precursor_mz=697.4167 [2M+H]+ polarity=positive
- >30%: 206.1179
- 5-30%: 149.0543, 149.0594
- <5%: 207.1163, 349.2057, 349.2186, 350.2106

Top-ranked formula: C19H28N2O4. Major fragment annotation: 206.1179 C12H16NO2+, 149.0594 C9H9O2+. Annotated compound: methyl 4-[({1-[(4-hydroxycyclohexyl)carbamoyl]-1-methylethyl}amino)methyl]benzoate. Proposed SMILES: C1CC(NC(=O)C(C)(C)NCc2ccc(C(=O)OC)cc2)CCC1O. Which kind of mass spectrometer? Bruker timsTOF Pro 2. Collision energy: 60 eV.
